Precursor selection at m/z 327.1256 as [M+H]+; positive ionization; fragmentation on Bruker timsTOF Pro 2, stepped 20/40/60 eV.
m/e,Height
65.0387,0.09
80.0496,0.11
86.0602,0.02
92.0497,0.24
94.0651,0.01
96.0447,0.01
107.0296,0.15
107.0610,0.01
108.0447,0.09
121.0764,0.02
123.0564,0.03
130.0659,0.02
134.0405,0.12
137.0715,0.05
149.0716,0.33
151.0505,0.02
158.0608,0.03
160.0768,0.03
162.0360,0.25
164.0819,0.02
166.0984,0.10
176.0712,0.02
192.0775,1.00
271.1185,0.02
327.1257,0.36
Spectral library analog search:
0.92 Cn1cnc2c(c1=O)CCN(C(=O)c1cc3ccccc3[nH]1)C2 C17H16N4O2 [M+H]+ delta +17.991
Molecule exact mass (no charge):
326.1179
Q: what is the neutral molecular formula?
C17H15FN4O2
Propose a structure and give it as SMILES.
Cn1cnc2c(c1=O)CCN(C(=O)c1cc3c(F)cccc3[nH]1)C2
